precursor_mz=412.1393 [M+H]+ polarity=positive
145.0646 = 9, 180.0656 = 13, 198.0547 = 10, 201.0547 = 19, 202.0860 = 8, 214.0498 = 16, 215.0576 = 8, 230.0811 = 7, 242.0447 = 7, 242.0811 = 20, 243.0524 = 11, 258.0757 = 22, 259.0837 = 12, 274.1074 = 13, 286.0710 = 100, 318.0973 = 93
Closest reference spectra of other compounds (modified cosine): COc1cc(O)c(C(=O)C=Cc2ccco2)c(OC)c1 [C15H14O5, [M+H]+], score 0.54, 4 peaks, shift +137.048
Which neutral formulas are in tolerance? C22H21NO7 (+0.5 ppm), C15H18F5N5O3 (-2.3 ppm), C14H26Cl2F3N3O3 (+4.1 ppm); 82 CHNOPSFCl formulas within 5 ppm
Which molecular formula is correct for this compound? C22H21NO7
Annotated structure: COC(=O)c1cc(OC)c(OC)cc1NC(=O)c1ccoc1COc1ccccc1
Instrument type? Orbitrap ID-X
Energy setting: stepped or merged NCE 15/20/60
